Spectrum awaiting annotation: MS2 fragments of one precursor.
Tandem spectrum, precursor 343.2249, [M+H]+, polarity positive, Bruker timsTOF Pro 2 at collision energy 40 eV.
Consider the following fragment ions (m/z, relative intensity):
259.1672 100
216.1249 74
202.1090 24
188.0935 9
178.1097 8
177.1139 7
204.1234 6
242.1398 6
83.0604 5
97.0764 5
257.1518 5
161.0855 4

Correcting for [M+H]+, the parent compound comes out at 343.2249 - 1.0073 = 342.2176 Da.
How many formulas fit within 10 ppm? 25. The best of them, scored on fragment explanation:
C18H26N6O +2.4 ppm, 100%
C16H31N4O2P -2.5 ppm, 100%
C17H30N2O5 +6.3 ppm, 97%
Tie-break: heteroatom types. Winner C18H26N6O (+2.4 ppm, RDBE 9); runner-up C16H31N4O2P needs more element kinds.
The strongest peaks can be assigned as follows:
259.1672 C13H19N6+, loss of C5H8O
242.1398 C13H16N5+, loss of C5H11NO
216.1249 C11H14N5+, loss of C7H13NO
204.1234 C10H14N5+, loss of C8H13NO
202.1090 C10H12N5+, loss of C8H15NO
188.0935 C9H10N5+, loss of C9H17NO
177.1139 C9H13N4+, loss of C9H14N2O
Bond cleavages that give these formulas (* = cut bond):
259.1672 *N1CCCN(c2ccc(-n3ccc(C)n3)nn2)CC1
242.1398 *CCCN(CC*)c1ccc(-n2ccc(C)n2)nn1
177.1139 *c1ccc(N2CCCN(*)CC2)nn1
The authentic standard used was 2,2-dimethyl-1-{4-[6-(3-methyl-1H-pyrazol-1-yl)pyridazin-3-yl]-1,4-diazepan-1-yl}propan-1-one, C18H26N6O, SMILES Cc1ccn(-c2ccc(N3CCCN(C(=O)C(C)(C)C)CC3)nn2)n1.
